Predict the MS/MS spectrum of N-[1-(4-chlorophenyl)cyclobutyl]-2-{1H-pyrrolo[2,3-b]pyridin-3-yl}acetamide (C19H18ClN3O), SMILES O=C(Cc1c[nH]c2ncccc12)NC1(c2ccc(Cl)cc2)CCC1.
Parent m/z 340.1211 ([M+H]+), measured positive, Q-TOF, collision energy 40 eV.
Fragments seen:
```
132.0689=100
312.0904=88
131.0612=67
159.0563=46
176.0827=14
340.1217=7
154.0430=4
137.0157=2
```
CCS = 176.3
